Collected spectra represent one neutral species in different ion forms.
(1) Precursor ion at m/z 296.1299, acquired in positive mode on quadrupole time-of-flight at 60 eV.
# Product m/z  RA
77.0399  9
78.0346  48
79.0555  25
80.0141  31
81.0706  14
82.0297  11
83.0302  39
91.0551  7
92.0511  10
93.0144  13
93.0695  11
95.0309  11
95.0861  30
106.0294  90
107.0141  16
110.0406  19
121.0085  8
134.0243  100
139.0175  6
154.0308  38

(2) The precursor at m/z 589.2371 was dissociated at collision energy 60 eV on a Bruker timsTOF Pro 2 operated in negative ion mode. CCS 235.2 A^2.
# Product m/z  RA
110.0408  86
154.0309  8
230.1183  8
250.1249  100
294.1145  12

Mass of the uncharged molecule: 295.1226 from 296.1299 as [M+H]+; 295.1222 from 589.2371 as [2M-H]-.
Formula: C15H18FNO4
Fragments: from the [2M-H]- precursor, 294.1145 C15H17FNO4-; 250.1249 C14H17FNO2-; 230.1183 C14H16NO2-; 154.0309 C7H5FNO2-; 110.0408 C6H5FN-
Smiles: O=C(O)c1cc(NC(=O)C(O)C2CCCCC2)ccc1F
